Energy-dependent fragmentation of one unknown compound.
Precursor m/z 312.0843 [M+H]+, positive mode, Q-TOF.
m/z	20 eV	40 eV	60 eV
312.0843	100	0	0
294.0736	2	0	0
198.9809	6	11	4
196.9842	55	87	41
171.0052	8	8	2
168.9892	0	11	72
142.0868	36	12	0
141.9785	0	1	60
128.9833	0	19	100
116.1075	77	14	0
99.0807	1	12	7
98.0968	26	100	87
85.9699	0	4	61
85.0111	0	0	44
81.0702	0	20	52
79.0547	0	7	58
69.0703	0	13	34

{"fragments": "196.9842 C7H5N2OS2+; 168.9892 C6H5N2S2+; 142.0868 C7H12NO2+; 141.9785 C5H4NS2+; 116.1075 C6H14NO+; 99.0807 C6H11O+; 98.0968 C6H12N+; 81.0702 C6H9+", "formula": "C13H17N3O2S2", "smiles": "Cc1cc2sc(NC(=O)N3CCC(C(C)O)C3)nc2s1"}
